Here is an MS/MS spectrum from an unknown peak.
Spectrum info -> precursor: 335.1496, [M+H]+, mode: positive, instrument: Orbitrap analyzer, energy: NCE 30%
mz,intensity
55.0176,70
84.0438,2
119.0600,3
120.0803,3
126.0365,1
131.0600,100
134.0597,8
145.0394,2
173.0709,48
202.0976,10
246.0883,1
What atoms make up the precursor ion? C19H19N4O2+
Propose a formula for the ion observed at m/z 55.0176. C3H3O+
If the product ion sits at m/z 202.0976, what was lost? C8H7NO
From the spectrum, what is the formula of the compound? C19H18N4O2
Predicted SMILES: c1cccc(-c2noc(C3CN(C(=O)Nc4ccccc4C)C3)n2)c1
